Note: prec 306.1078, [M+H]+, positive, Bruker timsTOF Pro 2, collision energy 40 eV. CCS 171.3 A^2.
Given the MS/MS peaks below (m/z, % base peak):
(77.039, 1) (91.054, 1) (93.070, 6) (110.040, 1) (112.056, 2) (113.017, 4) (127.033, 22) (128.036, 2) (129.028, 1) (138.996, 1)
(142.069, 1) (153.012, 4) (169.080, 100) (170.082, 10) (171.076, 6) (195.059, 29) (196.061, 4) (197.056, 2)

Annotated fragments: 195.059 C9H11N2OS+; 169.080 C8H13N2S+; 153.012 C6H5N2OS+; 127.033 C5H7N2S+; 113.017 C4H5N2S+
Which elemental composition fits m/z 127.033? C5H7N2S+
Composition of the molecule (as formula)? C15H16FN3OS
Structure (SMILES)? c12nc(NC(=O)Nc3ccccc3F)sc1CC(C)CC2
